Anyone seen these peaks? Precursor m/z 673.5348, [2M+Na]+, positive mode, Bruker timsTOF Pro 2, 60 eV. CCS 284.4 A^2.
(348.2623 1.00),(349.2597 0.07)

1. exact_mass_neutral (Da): 325.2729
2. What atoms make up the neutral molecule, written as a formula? C18H35N3O2
3. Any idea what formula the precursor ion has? C36H70N6NaO4+
4. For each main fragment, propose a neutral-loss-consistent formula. 348.2623 C18H35N3NaO2+
